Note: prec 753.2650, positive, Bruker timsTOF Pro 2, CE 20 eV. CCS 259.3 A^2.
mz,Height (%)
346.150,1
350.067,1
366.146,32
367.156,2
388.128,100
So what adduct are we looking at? [2M+Na]+
What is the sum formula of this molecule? C20H19N3O4
Which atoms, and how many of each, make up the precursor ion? C40H38N6NaO8+
Product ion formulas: 388.128 C20H19N3NaO4+
